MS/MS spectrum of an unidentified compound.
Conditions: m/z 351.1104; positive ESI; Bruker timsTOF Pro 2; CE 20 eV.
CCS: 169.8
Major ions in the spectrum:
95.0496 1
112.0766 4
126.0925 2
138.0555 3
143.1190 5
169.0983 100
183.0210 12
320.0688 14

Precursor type [M+H]+; M(neutral) = 351.1104 - 1.0073 = 350.1031 Da.
Got 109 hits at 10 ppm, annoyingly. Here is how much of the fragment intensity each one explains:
C16H19N2O5P -0.1 ppm, 100%
C17H19ClN2O4 -0.6 ppm, 100%
C15H15FN4O5 +1.4 ppm, 100%
C12H20Cl2N6O2 +1.8 ppm, 100%
C13H17F3N4O2S +2.0 ppm, 100%
NOTE: C13H17F3N4O2S and C16H19N2O5P tie on coverage -> reporting C13H17F3N4O2S (+2.0 ppm, RDBE 6)
Annotated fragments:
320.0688 C12H13F3N3O2S+, loss of methylamine (CH5N)
183.0210 C5H6F3N2S+, loss of C8H12N2O2
169.0983 C8H13N2O2+, loss of C5H5F3N2S
143.1190 C7H15N2O+, loss of C6H3F3N2OS
112.0766 C6H10NO+, loss of C7H8F3N3OS
Fragment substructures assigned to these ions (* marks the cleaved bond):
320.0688 *C(=O)C1CCCC1NC(=O)NCc1nc(C(F)(F)F)cs1
183.0210 *NCc1nc(C(F)(F)F)cs1
169.0983 *C(=O)NC1CCCC1C(=O)NC
143.1190 *NC1CCCC1C(=O)NC
Our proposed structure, O=C(NC)C1CCCC1NC(=O)NCc1nc(C(F)(F)F)cs1, matches the formula C13H17F3N4O2S.
Closely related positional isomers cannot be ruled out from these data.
